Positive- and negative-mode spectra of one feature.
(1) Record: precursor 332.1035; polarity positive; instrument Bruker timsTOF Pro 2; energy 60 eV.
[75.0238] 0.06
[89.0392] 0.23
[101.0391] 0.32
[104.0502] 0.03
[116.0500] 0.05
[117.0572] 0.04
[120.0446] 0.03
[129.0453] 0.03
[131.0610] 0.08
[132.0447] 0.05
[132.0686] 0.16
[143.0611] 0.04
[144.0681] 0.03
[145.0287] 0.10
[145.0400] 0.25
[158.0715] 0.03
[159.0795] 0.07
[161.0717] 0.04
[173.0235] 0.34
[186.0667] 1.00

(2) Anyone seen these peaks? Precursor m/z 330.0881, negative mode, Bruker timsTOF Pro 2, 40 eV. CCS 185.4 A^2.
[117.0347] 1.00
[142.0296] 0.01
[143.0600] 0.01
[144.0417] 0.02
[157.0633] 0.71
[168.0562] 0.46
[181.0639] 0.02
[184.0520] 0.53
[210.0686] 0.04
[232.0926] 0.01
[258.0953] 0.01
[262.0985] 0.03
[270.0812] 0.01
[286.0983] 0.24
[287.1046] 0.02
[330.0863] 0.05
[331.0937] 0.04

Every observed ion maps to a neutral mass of 331.0962 from 332.1035 as [M+H]+, 331.0954 from 330.0881 as [M-H]-.
{"formula": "C19H13N3O3", "fragments": "from the [M-H]- precursor, 286.0983 C18H12N3O-, 184.0520 C10H6N3O-, 168.0562 C10H6N3-, 117.0347 C8H5O-", "name": "N-[4-(1H-imidazol-2-yl)phenyl]-2-oxo-2H-chromene-3-carboxamide", "smiles": "O=C(Nc1ccc(-c2ncc[nH]2)cc1)c1cc2ccccc2oc1=O"}
